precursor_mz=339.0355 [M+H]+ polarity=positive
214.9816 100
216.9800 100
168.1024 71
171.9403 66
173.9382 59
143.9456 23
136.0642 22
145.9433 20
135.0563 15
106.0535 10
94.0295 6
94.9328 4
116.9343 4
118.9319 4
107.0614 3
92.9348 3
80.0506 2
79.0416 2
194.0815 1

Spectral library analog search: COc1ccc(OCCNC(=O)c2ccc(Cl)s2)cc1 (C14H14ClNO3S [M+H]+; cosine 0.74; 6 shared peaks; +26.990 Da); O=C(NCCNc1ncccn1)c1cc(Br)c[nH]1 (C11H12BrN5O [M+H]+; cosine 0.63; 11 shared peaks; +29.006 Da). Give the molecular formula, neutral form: C14H15BrN2O3. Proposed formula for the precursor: C14H16BrN2O3+. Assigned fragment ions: 214.9816 C7H8BrN2O+; 171.9403 C5H3BrNO+; 168.1024 C9H14NO2+; 143.9456 C4H3BrN+; 136.0642 C7H8N2O+. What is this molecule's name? 4-bromo-N-[2-(2-methoxyphenoxy)ethyl]-1H-pyrrole-2-carboxamide. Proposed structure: COc1ccccc1OCCNC(=O)c1cc(Br)c[nH]1. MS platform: Bruker timsTOF Pro 2. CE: stepped 20/40/60 eV. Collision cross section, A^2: 170.5.
